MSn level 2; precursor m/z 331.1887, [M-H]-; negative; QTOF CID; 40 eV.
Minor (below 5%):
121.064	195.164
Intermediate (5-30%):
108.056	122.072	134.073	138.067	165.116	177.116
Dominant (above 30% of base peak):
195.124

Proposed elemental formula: C16H24N6O2
Proposed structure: Cc1n[nH]c(C2CCOC2CN(C)C(=O)Cc2cn(C)nc2C)n1
